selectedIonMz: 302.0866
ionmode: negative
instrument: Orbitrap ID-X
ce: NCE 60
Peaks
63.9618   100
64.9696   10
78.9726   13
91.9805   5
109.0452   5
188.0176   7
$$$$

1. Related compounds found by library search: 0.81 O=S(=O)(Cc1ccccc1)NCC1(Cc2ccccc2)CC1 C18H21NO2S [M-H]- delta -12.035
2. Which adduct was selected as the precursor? [M-H]-
3. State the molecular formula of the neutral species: C13H18FNO4S
4. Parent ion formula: C13H17FNO4S-
5. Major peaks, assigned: 188.0176 C10H6NOS-; 64.9696 HO2S-; 63.9618 O2S-
6. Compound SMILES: O=S(=O)(Cc1cccc(F)c1)NCC1(O)CCOCC1
